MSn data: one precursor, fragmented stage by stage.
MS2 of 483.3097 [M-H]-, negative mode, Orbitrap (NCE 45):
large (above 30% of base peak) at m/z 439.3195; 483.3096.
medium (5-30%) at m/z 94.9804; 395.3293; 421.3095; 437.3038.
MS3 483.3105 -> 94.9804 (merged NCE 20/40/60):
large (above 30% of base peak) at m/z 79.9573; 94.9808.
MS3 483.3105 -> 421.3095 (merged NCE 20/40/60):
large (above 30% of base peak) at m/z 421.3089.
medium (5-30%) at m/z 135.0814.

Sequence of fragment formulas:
C30H43O5- -(CH2O3)-> C29H41O2-
1. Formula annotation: C30H44O5
2. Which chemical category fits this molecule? Prenol lipids / Triterpenoids
3. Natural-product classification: Terpenoids; Triterpenoids
4. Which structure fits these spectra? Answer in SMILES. O=C(O)C12CCC(C(=C)C)C1C1CCC3C4(C)CCC(=O)C(C)(C)C4CCC3(C)C1(C(=O)O)CC2
5. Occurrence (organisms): Heteropanax fragrans, Gouania microcarpa
